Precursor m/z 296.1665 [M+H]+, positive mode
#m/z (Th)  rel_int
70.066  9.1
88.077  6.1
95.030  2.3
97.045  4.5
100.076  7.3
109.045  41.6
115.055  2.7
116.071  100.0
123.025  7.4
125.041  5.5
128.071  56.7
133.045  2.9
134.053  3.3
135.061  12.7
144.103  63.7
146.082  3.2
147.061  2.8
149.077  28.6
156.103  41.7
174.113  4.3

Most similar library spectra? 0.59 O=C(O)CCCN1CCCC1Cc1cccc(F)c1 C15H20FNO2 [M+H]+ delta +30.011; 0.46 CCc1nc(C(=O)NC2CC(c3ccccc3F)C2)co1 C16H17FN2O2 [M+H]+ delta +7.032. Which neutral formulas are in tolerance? C9H22FN7OS (+0.6 ppm), C16H22FNO3 (+2.9 ppm), C9H25N7S2 (-7.0 ppm), C9H19F2N7O2 (+8.1 ppm), C11H25N3O4S (+9.0 ppm); 18 CHNOPSFCl formulas within 10 ppm. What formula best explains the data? C16H22FNO3. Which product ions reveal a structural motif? 109.045 = fluorobenzyl. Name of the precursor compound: ethyl 2-{[2-(4-fluorophenyl)oxan-4-yl](methyl)amino}acetate. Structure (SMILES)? CCOC(=O)CN(C)C1CCOC(c2ccc(F)cc2)C1. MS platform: Bruker timsTOF Pro 2. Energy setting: 40 eV. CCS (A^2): 170.9.
